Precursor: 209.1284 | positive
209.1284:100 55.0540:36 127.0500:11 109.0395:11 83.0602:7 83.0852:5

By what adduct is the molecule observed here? [M+H]+. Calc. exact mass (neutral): 208.1212. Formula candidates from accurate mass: C11H16N2O2 (-0.3 ppm), C6H17ClN6 (+3.9 ppm). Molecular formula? C11H16N2O2. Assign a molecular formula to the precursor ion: C11H17N2O2+. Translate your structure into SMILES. Cn1cc(C(=O)O)c(C2CCCCC2)n1. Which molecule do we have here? 3-cyclohexyl-1-methyl-1H-pyrazole-4-carboxylic acid. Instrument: Orbitrap ID-X, MSn scans merged into one pseudo-MS2. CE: NCE 20/40/45/60 merged.
